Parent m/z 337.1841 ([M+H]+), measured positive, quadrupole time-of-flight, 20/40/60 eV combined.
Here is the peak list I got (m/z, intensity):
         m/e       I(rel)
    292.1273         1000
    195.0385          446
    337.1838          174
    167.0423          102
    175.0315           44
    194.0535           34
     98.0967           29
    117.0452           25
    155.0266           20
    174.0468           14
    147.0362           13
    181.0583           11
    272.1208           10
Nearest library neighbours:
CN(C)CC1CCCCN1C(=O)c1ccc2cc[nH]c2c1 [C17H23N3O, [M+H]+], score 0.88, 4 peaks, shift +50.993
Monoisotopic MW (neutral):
336.1762
Which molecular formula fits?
C17H22F2N4O
What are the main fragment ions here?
292.1273 C15H16F2N3O+; 175.0315 C9H4FN2O+; 167.0423 C8H5F2N2+
Connectivity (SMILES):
CN(C)CC1CCCCN1C(=O)c1cccc2[nH]c(C(F)F)nc12
